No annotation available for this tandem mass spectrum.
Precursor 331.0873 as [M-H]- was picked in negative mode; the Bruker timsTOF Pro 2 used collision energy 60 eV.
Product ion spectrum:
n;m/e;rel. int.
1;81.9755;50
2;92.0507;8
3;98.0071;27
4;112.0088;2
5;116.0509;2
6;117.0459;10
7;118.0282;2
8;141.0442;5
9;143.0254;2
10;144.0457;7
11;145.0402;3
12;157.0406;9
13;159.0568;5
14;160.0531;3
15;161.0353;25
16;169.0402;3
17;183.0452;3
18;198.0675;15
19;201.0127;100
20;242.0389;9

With [M-H]- as the ion type, we get M = 331.0873 + 1.0073 = 332.0946.
10 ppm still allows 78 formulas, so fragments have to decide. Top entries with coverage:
C15H16N4O3S +0.8 ppm, 100%
C14H18ClFN2O4 +2.0 ppm, 94%
C13H18FN2O5P +2.5 ppm, 80%
C10H11F3N8O2 -3.4 ppm, 83%
C9H17N8O2PS +3.9 ppm, 100%
Parsimony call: C15H16N4O3S (+0.8 ppm, RDBE 10) beats C9H17N8O2PS, which covers the fragments equally but needs more heteroatom kinds.
My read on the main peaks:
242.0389 C12H8N3OS-, loss of C3H7NO2
201.0127 C10H5N2OS-, loss of C5H10N2O2
198.0675 C11H8N3O-, loss of C4H7NO2S
161.0353 C8H5N2O2-, loss of C7H10N2OS
117.0459 C7H5N2-, loss of C8H10N2O3S
98.0071 C4H4NS-, loss of C11H11N3O3
81.9755 C3NS-, loss of C12H15N3O3
Substructures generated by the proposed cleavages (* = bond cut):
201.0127 *c1nc(C(=O)Nc2ccccc2*)cs1
161.0353 *NC(=O)c1ccccc1NC(*)=O
98.0071 *c1csc(C)n1
81.9755 *c1csc(*)n1
Identified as Cc1nc(C(=O)Nc2ccccc2C(=O)NCCC(N)=O)cs1 (molecular formula C15H16N4O3S).
